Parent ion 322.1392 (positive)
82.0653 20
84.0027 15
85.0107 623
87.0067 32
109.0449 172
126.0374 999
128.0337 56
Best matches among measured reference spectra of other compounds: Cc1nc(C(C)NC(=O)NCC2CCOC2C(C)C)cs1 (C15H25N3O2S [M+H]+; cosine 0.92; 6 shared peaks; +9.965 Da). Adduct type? [M+H]+. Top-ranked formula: C16H20FN3OS. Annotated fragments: 126.0374 C6H8NS+, 109.0449 C7H6F+. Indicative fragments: 109.0449 = fluorobenzyl. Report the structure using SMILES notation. Cc1nc(C(C)NC(=O)NCCCc2cccc(F)c2)cs1. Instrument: Bruker timsTOF Pro 2. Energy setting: 60 eV. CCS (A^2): 168.8.
